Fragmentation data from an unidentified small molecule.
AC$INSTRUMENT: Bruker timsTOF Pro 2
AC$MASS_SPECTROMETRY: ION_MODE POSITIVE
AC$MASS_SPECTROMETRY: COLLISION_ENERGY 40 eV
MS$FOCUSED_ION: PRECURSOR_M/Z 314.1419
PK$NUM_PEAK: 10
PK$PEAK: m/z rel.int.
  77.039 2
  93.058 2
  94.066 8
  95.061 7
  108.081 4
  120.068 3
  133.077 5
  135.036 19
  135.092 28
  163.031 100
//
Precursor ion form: [M+H]+
Formula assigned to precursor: C16H17FN5O+
Note: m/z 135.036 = C7H4FN2+
What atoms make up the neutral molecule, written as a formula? C16H16FN5O
Unsaturation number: 11
Functional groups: amide, benzene ring, pyrrolidine, imidazole, pyrazole, aryl fluoride
Can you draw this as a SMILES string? Cn1cc(C2CCCN2C(=O)c2cc(F)cc3[nH]cnc23)cn1
